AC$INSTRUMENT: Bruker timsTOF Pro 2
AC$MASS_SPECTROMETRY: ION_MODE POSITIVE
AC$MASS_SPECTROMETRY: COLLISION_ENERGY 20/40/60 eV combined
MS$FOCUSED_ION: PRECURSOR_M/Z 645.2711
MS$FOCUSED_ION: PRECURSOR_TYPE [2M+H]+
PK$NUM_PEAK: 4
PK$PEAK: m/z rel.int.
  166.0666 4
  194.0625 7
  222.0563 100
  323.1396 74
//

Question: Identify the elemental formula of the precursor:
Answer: C38H37N4O6+
Question: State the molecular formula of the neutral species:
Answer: C19H18N2O3
Question: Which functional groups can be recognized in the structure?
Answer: amide; benzene ring; morpholine
Question: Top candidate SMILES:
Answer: CC1COCCN1C(=O)c1ccc2noc(-c3ccccc3)c2c1
